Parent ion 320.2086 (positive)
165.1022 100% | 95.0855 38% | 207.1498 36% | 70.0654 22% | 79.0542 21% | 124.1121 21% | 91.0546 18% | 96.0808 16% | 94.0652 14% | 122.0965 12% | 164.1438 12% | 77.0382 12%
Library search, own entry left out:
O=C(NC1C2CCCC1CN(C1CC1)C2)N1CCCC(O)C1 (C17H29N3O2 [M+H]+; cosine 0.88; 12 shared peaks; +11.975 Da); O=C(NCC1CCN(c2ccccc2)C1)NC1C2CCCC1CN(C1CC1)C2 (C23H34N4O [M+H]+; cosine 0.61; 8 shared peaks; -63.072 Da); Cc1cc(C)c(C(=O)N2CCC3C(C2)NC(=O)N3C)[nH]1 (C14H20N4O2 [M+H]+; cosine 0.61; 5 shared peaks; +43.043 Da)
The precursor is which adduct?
[M+H]+
Proposed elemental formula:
C16H25N5O2
Putative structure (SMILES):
Cc1noc(CNC(=O)NC2C3CCCC2CN(C2CC2)C3)n1
Best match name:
1-{3-cyclopropyl-3-azabicyclo[3.3.1]nonan-9-yl}-3-[(3-methyl-1,2,4-oxadiazol-5-yl)methyl]urea
Instrument:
Bruker timsTOF Pro 2
CE:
60 eV
CCS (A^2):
176.0
